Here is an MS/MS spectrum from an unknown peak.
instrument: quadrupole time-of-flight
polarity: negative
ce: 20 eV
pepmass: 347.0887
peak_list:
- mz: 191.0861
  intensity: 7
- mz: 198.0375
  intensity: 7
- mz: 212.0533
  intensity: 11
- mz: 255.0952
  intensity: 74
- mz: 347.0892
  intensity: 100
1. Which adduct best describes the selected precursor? [M-H]-
2. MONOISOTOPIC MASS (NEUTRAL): 348.0955
3. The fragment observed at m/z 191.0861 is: C7H15N2O2S-
4. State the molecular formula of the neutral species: C14H18F2N2O4S
5. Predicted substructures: amide, phenol, sulfonamide, benzene ring, piperazine, aryl fluoride
6. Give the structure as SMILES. c1c(F)cc(C(=O)N2CCN(S(=O)(=O)CC)CC2C)c(O)c1F
